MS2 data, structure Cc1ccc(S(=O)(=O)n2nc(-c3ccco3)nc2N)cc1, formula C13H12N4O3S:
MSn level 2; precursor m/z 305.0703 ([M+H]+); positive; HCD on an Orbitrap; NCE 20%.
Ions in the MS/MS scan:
# m/z	Rel. Int.	ion
91.055	2	C7H7+
109.065	9
119.060	15
150.054	100	C6H6N4O+
155.016	58	C7H7O2S+
305.070	88	C13H13N4O3S+
